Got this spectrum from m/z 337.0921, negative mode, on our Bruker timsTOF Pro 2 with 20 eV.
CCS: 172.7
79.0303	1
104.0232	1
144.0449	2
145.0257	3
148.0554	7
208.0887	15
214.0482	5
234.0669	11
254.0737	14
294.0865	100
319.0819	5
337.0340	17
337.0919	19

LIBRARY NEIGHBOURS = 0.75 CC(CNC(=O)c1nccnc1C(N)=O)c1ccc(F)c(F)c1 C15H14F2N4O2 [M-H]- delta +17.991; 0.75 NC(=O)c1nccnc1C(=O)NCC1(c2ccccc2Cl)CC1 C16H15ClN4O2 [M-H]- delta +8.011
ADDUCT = [M-H]-
NEUTRAL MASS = 338.0991
CANDIDATE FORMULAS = C15H13F3N4O2 (+0.9 ppm), C8H13F3N10S (-1.1 ppm), C18H12F2N4O (+4.3 ppm), C10H20F2O10 (-9.1 ppm); 88 CHNOPSFCl formulas within 10 ppm
FORMULA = C15H13F3N4O2
NEUTRAL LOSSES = H2O (water) to 319.0819, CHNO (isocyanic acid) to 294.0865
SMILES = CC(NC(=O)c1nccnc1C(N)=O)c1ccccc1C(F)(F)F
